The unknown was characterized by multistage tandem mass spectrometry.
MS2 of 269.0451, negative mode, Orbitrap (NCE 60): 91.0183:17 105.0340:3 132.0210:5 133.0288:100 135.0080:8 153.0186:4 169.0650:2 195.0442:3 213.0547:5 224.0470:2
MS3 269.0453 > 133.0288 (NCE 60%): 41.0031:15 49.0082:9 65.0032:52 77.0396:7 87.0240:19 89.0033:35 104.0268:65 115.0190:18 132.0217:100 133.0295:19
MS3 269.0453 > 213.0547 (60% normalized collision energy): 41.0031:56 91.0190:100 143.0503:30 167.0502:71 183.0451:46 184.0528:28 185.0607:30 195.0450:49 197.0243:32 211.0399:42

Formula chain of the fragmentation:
C15H9O5- -(C7H4O3)-> C8H5O2-
C15H9O5- -(C2O2)-> C13H9O3-
Adduct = [M-H]-
Formula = C15H10O5
Np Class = Shikimates and Phenylpropanoids > Flavonoids
Smiles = O=C1C(=Cc2ccc(O)c(O)c2)Oc2cc(O)ccc21
Name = Sulfuretin
Reported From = Toxicodendron vernicifluum, Dalbergia odorifera, Astragalus microcephalus, Dipteryx odorata and others
